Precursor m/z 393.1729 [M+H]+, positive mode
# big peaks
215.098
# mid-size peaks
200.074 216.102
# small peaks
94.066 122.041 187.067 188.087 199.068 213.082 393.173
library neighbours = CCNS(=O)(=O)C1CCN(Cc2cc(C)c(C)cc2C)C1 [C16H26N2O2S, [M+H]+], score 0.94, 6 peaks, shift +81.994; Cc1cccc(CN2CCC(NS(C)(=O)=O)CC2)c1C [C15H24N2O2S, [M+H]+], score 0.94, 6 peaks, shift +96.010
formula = C22H21FN4O2
fragments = 215.098 C13H12FN2+; 200.074 C12H9FN2+
groups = amide, benzene ring, pyrazole, aryl fluoride
smiles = CC(=O)Nc1cccc(C(=O)NC2CCCc3c2cnn3-c2ccccc2F)c1
instrument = Bruker timsTOF Pro 2
collision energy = 20/40/60 eV combined
ccs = 199.8
